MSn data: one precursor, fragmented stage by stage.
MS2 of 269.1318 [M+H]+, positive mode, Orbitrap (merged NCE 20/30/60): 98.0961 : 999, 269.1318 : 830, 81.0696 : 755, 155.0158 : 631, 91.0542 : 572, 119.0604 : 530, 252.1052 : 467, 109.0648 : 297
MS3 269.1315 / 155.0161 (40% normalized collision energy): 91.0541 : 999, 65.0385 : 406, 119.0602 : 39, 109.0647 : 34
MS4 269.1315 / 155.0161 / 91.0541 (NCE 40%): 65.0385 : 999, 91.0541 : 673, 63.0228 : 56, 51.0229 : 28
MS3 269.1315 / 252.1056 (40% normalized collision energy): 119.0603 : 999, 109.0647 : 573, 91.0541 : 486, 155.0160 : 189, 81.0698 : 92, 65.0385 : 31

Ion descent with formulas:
C13H21N2O2S+, minus C6H14N2 gives C7H7O2S+, minus O2S gives C7H7+
C13H21N2O2S+, minus H3N gives C13H18NO2S+
{"formula": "C13H20N2O2S", "smiles": "Cc1ccc(S(=O)(=O)NC2CCCCC2N)cc1"}
